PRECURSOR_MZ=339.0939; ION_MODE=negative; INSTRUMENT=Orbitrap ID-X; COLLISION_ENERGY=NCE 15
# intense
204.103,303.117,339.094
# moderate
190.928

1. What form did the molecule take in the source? [M+Cl]-
2. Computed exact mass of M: 304.1245
3. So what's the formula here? C16H20N2O2S
4. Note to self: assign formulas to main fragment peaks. 303.117 C16H19N2O2S-; 204.103 C12H14NO2-
5. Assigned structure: c1cccc(CCC(C)(O)CNC(=O)Nc2cccs2)c1
